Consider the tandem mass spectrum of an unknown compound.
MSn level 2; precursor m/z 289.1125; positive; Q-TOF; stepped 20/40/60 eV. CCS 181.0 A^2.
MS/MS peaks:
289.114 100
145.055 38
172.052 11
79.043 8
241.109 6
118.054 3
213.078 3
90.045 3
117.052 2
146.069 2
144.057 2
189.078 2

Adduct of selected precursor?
[M+H]+
Molecular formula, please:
C14H16N4OS
SMILES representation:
c1cncc(-n2cc(C(=O)NCC3(SC)CC3)cn2)c1
